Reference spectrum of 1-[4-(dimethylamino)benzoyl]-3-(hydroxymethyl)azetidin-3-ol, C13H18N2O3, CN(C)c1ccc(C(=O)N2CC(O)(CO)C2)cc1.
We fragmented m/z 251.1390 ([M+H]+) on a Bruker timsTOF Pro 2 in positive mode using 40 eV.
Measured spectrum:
77.0392 46
79.0546 45
82.0295 26
91.0550 43
93.0700 35
105.0576 103
120.0809 183
148.0762 999
